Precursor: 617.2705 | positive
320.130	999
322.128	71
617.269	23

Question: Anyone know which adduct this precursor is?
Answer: [2M+Na]+
Question: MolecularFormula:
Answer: C15H23NO3S
Question: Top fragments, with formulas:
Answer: 320.130 C15H23NNaO3S+
Question: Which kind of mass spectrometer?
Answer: Bruker timsTOF Pro 2
Question: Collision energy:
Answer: 20 eV
Question: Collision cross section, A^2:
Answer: 252.2
